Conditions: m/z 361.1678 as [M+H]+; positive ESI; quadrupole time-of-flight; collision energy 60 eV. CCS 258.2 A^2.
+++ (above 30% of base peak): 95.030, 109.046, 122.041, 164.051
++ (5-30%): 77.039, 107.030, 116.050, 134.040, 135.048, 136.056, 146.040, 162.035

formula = C18H21FN4O3
diagnostic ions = 109.046 = fluorobenzyl
smiles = O=C(c1cn(-c2ccc(F)cc2)nn1)N1CCOCC2(CCOCC2)C1
